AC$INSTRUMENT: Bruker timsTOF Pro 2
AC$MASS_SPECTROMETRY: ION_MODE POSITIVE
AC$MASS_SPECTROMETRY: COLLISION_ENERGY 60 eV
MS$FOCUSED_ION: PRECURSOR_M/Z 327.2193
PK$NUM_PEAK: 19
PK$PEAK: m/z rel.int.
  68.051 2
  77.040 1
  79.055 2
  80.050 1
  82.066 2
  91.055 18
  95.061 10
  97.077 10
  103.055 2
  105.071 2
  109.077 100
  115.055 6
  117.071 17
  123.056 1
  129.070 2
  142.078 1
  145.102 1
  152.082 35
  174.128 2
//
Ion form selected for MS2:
[M+H]+
Monoisotopic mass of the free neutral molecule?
326.2107
Precursor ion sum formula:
C19H27N4O+
Assign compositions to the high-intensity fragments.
152.082 C7H10N3O+; 109.077 C6H9N2+; 91.055 C7H7+
Which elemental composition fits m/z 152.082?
C7H10N3O+
Name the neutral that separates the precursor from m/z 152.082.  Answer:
C12H17N
Diagnostic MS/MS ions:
91.055 = benzyl/tropylium
Determine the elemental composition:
C19H26N4O
Calc. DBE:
9
Present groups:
urea; benzene ring; pyrrolidine; pyrazole
Please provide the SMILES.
Cc1cc(CNC(=O)N2CC(C)(C)CC2c2ccccc2)n(C)n1
